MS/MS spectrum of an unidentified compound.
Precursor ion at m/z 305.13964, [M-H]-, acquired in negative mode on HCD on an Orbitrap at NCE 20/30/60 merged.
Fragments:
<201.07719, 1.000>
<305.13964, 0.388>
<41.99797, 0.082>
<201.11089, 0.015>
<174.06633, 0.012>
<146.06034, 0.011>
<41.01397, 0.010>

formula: C18H18N4O
smiles: c1cccc(CCNc2nc(=O)c(Cc3ccccc3)n[nH]2)c1
